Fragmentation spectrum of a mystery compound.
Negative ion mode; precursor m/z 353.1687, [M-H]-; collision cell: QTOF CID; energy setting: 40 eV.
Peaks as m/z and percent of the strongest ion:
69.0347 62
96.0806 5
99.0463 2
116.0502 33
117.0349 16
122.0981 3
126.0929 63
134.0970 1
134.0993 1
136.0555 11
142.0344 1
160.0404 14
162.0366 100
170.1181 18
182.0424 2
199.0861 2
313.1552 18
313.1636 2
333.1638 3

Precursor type [M-H]-; M(neutral) = 353.1687 + 1.0073 = 354.1760 Da.
formula_candidates=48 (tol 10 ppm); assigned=C18H24F2N2O3; error=+1.3 ppm; rdbe=7
Subformula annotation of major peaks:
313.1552 C18H21N2O3-, loss of F2H2
170.1181 C9H16NO2-, loss of C9H7F2NO
162.0366 C9H5FNO-, loss of C9H18FNO2
126.0929 C7H12NO-, loss of C11H11F2NO2
117.0349 C8H5O-, loss of C10H18F2N2O2
116.0502 C8H6N-, loss of C10H17F2NO3
69.0347 C4H5O-, loss of C14H18F2N2O2
The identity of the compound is FC(F)C(NC(=O)N1CC(C)OC2(CCOCC2)C1)c1ccccc1, formula C18H24F2N2O3.
